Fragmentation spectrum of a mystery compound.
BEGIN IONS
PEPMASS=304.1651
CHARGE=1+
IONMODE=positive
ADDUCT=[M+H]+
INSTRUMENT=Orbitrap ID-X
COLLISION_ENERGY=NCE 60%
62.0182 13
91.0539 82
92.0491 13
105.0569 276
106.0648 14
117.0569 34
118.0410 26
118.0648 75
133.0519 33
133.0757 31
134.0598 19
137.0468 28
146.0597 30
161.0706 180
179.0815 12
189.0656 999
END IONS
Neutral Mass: 303.1583
Precursor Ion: C16H22N3O3+
Fragments: 189.0656 C10H9N2O2+, 161.0706 C9H9N2O+, 118.0648 C8H8N+, 117.0569 C8H7N+, 105.0569 C7H7N+
Formula: C16H21N3O3
Rdbe: 8
Groups: amide; urea; benzene ring
Smiles: c1cc(N2CCNC2=O)ccc1C(=O)N1CCOCCC1C
